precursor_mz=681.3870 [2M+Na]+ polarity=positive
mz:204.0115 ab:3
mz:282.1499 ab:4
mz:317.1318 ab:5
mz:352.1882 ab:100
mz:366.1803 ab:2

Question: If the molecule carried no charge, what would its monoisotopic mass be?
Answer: 329.1991
Question: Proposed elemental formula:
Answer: C20H27NO3
Question: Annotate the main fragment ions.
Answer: 352.1882 C20H27NNaO3+; 282.1499 C18H20NO2+
Question: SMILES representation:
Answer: O=C(Cc1ccc2c(c1)CCCC2)NC1CC(O)C12CCOCC2
Question: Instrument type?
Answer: Bruker timsTOF Pro 2
Question: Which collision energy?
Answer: stepped 20/40/60 eV
Question: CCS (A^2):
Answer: 259.7
